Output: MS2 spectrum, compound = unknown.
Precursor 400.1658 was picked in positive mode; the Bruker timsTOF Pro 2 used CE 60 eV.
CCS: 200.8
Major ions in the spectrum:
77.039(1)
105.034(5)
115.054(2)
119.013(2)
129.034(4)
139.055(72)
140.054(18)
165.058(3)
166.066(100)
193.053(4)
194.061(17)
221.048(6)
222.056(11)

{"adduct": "[M+H]+", "formula": "C24H21N3O3", "smiles": "O=C(Nc1ccccc1N1CCOCC1)c1ccc2noc(-c3ccccc3)c2c1"}
